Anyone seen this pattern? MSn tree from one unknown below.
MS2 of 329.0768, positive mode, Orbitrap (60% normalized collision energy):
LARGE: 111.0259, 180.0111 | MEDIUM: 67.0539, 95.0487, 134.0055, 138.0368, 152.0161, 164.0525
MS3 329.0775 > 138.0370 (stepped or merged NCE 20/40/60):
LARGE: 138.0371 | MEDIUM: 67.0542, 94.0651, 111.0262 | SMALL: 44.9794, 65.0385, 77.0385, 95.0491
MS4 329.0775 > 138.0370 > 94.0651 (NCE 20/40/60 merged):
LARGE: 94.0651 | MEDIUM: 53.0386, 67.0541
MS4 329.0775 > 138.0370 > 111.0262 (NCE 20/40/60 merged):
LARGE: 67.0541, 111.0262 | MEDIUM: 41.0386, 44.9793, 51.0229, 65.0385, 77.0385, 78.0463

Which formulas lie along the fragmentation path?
C17H17N2OS2+ -(C10H9NOS)-> C7H8NS+ -(CS)-> C6H8N+
C17H17N2OS2+ -(C10H9NOS)-> C7H8NS+ -(CHN)-> C6H7S+
{"adduct": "[M+H]+", "formula": "C17H16N2OS2", "smiles": "O=C(c1nc2ccccc2s1)N(CCc1cccs1)C1CC1"}
